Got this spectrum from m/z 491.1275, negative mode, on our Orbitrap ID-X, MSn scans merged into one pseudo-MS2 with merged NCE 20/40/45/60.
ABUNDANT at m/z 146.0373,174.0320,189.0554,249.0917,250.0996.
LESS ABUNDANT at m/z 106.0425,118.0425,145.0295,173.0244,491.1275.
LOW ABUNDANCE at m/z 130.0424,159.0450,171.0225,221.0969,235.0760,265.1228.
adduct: [M-H]-
candidate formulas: C18H27F2N6O2PS2 (+1.1 ppm), C18H25F5N2O6S (-1.2 ppm), C26H24N2O6S (-1.5 ppm), C12H24F4N4O12 (+4.2 ppm); 235 CHNOPSFCl formulas within 5 ppm
formula: C26H24N2O6S
fragments: 174.0320 C10H6O3-, 173.0244 C10H5O3-, 146.0373 C9H6O2-, 145.0295 C9H5O2-, 106.0425 C7H6O-
smiles: Cc1cc(C(O)=C2C(=O)C(=O)N(c3nc(C)c(C(=O)OC)s3)C2c2ccc(C)cc2)ccc1OC
